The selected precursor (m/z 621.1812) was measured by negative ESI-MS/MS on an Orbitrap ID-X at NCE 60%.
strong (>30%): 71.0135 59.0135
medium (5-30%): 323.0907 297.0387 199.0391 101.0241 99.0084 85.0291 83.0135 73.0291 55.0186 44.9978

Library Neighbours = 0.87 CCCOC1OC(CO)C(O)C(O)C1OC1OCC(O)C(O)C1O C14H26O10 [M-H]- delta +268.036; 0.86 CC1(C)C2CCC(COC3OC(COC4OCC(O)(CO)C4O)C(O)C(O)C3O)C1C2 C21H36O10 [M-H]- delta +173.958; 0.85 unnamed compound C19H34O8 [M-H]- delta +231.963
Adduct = [M+HCOO]-
Candidate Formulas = C16H34FN10O6PS2 (+0.7 ppm), C28H32O13 (-2.2 ppm), C16H39Cl2FN8O5S2 (-2.8 ppm), C23H35F3O11S (-3.9 ppm); 365 CHNOPSFCl formulas within 5 ppm
Formula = C28H32O13
Fragments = 85.0291 C4H5O2-; 71.0135 C3H3O2-; 59.0135 C2H3O2-
Groups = lactone, alcohol, methoxy, glycoside, benzene ring
Smiles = COc1cc(C2c3cc4c(cc3C(OC3OC(CO)C(O)C(O)C3O)C3COC(=O)C23)OCO4)cc(OC)c1OC
Name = Podophyllotoxin 4-O-glucoside
Reported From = Sinopodophyllum hexandrum, Linum flavum, among others
